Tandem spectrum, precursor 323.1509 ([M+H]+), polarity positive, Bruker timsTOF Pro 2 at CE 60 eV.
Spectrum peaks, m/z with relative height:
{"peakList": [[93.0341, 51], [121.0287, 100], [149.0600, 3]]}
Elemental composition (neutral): C18H18N4O2. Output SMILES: CCOc1ccc(C(=O)Nc2ccccc2-c2nncn2C)cc1. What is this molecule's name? 4-ethoxy-N-[2-(4-methyl-4H-1,2,4-triazol-3-yl)phenyl]benzamide.
